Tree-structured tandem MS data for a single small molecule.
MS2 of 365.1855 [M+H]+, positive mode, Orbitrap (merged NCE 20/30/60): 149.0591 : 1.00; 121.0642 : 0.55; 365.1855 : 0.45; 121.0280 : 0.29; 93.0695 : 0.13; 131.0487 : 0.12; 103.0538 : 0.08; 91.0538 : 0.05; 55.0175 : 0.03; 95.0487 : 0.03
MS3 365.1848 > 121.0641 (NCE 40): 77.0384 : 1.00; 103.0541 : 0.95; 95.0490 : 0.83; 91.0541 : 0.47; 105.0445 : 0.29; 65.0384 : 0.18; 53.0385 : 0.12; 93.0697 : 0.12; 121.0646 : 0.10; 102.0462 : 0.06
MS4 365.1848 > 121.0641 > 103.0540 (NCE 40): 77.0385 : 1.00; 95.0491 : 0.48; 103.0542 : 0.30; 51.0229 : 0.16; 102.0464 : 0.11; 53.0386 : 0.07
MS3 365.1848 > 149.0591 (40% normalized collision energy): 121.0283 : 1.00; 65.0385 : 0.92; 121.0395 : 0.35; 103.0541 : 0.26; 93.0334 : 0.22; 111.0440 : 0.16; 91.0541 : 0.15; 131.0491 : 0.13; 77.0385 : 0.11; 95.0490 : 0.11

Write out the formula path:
C22H25N2O3+ -(C14H16N2O2)-> C8H9O+ -(H2O)-> C8H7+
C22H25N2O3+ -(C13H16N2O)-> C9H9O2+
{"formula": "C22H24N2O3", "smiles": "C1CC1C(=O)N1CCCc2cc(NC(=O)c3ccccc3OCC)ccc21"}
